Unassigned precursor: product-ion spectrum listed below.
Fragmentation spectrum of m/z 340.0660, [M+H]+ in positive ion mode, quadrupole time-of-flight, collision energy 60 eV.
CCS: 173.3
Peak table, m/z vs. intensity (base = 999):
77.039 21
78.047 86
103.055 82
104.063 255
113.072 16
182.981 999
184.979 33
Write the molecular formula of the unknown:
C14H18BrN3O2
Deduced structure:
Cc1cc(Br)ccc1CC(=O)NC1CCN(C(N)=O)C1
